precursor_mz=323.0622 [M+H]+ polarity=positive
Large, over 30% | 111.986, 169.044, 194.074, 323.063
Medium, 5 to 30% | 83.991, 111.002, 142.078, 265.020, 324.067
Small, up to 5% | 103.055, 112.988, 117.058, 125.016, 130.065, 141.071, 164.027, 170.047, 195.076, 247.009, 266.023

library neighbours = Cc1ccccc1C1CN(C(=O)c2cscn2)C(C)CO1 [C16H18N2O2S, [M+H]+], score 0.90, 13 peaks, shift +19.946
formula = C15H15ClN2O2S
diagnostic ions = 125.016 = chlorobenzyl
groups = amide, benzene ring, morpholine, thiazole, aryl chloride
name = 2-(3-chlorophenyl)-5-methyl-4-(1,3-thiazole-4-carbonyl)morpholine
smiles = CC1COC(c2cccc(Cl)c2)CN1C(=O)c1cscn1
instrument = Bruker timsTOF Pro 2
collision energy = stepped 20/40/60 eV
ccs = 163.8
